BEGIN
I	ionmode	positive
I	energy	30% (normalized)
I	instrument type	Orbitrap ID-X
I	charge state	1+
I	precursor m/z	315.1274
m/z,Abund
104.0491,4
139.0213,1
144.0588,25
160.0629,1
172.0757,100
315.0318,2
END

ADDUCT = [M+H]+
FORMULA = C16H18N4OS
FRAGMENTS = 172.0757 C11H10NO+, 144.0588 C5H10N3S+
SMILES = Cc1oc(-c2ccccc2)nc1CSc1nnc(C)n1CC
